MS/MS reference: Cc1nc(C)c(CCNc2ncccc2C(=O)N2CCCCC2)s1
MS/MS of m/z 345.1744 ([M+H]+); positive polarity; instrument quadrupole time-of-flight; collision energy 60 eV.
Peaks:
DOMINANT [above 30% of base peak]: 201.0491,97.0111,185.0712,157.0770,140.0536,147.0555,99.0266,168.0686
